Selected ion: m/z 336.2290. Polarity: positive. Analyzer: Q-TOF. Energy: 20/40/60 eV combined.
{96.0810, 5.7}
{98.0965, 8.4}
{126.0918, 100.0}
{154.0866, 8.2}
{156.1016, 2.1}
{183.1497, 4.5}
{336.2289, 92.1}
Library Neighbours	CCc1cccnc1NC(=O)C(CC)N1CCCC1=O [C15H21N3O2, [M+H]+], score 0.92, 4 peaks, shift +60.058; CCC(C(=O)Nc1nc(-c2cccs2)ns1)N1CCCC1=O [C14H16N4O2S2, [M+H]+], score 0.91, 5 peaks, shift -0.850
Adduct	[M+H]+
Neutral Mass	335.2209
Candidate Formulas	C18H29N3O3 (+2.5 ppm), C18H29F4N (-5.6 ppm), C13H27F2N7O (-8.3 ppm); 16 CHNOPSFCl formulas within 10 ppm
Formula	C18H29N3O3
Precursor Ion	C18H30N3O3+
Smiles	C(=O)(NCC1CC1)C1CCCN(C(=O)C2(N3CCOCC3)CC2)C1
